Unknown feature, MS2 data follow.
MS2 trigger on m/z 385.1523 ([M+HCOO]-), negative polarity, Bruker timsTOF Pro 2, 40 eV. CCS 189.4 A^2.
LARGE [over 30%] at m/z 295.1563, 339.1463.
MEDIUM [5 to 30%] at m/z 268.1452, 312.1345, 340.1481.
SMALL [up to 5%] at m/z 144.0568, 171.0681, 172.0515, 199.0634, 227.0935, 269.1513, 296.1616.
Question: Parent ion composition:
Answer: C19H21N4O5-
Question: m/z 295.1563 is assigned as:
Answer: C17H19N4O-
Question: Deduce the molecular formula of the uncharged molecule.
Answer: C18H20N4O3
Question: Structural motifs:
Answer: carboxylic acid, amide, benzene ring
Question: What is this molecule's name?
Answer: 4-({[3-(1H-1,2,4-triazol-1-yl)phenyl]methyl}carbamoyl)bicyclo[2.2.1]heptane-1-carboxylic acid
Question: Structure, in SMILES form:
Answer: n1(-c2cccc(CNC(=O)C34CCC(C(=O)O)(CC3)C4)c2)cncn1
